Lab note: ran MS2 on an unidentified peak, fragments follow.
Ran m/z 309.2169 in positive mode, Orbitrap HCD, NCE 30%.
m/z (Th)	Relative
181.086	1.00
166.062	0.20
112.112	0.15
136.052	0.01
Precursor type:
[M+H]+
Based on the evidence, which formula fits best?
C17H28N2O3
Resolved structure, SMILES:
CCN1CCCC1CNCc1ccc(OC)c(OC)c1OC
